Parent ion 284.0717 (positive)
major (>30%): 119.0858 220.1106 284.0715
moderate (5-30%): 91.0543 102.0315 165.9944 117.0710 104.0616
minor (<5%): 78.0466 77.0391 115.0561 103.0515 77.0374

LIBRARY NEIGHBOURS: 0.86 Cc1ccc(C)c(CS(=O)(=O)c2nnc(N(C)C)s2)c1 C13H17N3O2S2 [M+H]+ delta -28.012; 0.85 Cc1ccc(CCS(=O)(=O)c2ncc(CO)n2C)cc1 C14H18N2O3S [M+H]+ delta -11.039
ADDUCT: [M+Na]+
FORMULA: C14H15NO2S
DIAGNOSTIC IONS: 91.0543 = benzyl/tropylium; 77.0391 = phenyl
SMILES: Cc1ccc(CS(=O)(=O)c2ccccn2)cc1C
INSTRUMENT: Bruker timsTOF Pro 2
COLLISION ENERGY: 20/40/60 eV combined
CCS: 159.4
